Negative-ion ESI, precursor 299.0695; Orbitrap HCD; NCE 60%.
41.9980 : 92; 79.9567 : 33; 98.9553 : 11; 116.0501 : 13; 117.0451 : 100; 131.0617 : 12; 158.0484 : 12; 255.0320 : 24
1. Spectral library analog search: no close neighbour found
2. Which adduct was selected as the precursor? [M-H]-
3. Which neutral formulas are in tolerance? C13H17O6P (+1.7 ppm), C15H21ClS2 (-1.8 ppm), C15H13ClN4O (-3.4 ppm), C8H12F4N6S (-4.2 ppm); 29 CHNOPSFCl formulas within 5 ppm
4. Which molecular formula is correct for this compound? C15H13ClN4O
5. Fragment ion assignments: 117.0451 C7H5N2-, 116.0501 C8H6N-, 41.9980 CNO-
6. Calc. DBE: 11
7. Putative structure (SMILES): C(NC(=O)c1cccc(Cl)c1)c1ccc2c(c1)nnn2C
8. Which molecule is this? 3-CHLORO-N-[(1-METHYL-1H-1,2,3-BENZOTRIAZOL-5-YL)METHYL]BENZAMIDE
